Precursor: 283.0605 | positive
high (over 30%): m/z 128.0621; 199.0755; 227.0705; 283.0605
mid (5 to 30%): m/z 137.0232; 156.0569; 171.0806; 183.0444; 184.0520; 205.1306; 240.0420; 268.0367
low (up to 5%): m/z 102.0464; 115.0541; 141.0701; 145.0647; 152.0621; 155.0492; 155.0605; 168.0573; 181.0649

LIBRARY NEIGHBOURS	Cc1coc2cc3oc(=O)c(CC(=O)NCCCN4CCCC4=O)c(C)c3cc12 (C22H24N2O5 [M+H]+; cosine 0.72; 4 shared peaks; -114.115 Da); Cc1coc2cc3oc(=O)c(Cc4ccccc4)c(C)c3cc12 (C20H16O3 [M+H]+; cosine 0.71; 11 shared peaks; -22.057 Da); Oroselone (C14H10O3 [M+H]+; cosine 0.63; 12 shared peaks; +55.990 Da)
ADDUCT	[M+H-2H2O]+
FORMULA	C16H14O7
FRAGMENTS	268.0367 C15H8O5+, 240.0420 C14H8O4+, 227.0705 C14H11O3+, 199.0755 C13H11O2+, 137.0232 C7H5O3+
NP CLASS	Polyketides / Aromatic polyketides / Benzophenones
SMILES	COC(=O)c1cc(O)cc(O)c1C(=O)c1c(O)cc(C)cc1O
NAME	methyl 2-(2,6-dihydroxy-4-methylbenzoyl)-3,5-dihydroxybenzoate
REPORTED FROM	Aspergillus wentii
INSTRUMENT	Orbitrap ID-X, MSn scans merged into one pseudo-MS2
COLLISION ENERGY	merged NCE 20/40/45/60
